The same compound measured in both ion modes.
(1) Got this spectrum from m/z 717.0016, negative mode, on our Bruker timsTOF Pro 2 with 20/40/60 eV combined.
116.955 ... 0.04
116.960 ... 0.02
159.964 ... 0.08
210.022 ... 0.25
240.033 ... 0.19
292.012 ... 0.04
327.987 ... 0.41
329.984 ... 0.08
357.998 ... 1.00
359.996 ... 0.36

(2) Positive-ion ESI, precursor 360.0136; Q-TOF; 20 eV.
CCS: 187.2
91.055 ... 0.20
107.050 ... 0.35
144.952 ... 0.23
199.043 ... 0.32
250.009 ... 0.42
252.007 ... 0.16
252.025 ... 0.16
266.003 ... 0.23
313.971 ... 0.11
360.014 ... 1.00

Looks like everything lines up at 359.0044 from 717.0016 as [2M-H]-; 359.0063 from 360.0136 as [M+H]+ neutral.
Q: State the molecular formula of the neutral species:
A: C14H14ClNO4S2
Q: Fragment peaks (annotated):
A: from the [2M-H]- precursor, 357.998 C14H13ClNO4S2-, 327.987 C13H11ClNO3S2-, 240.033 C10H10NO4S-, 210.022 C9H8NO3S-, 159.964 C5H3ClNOS-
Q: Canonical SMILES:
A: c1(S(=O)(=O)CCO)ccc(CNC(=O)c2ccc(Cl)s2)cc1
